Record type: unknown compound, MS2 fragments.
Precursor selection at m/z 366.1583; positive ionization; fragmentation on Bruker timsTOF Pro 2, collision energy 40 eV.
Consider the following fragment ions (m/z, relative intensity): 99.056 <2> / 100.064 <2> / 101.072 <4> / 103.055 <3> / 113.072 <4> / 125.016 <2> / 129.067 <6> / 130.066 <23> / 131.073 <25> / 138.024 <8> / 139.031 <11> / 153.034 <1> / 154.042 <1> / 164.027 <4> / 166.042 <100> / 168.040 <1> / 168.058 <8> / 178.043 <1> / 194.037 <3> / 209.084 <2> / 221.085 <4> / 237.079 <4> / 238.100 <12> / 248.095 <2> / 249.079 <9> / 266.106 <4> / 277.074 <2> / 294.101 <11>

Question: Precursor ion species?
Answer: [M+H]+
Question: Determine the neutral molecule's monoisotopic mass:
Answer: 365.1506
Question: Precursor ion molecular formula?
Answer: C18H25ClN3O3+
Question: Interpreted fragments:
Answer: 166.042 C9H9ClN+, 131.073 C9H9N+, 130.066 C9H8N+
Question: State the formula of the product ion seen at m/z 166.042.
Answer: C9H9ClN+
Question: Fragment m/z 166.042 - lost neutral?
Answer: C9H16N2O3
Question: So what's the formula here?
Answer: C18H24ClN3O3
Question: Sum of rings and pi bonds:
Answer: 8
Question: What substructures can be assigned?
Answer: amide, lactam, tertiary amine, benzene ring, piperazine, morpholine, aryl chloride
Question: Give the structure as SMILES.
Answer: N1(CC(=O)N2CCNC(=O)C2)CC(c2ccccc2Cl)OCC1(C)C
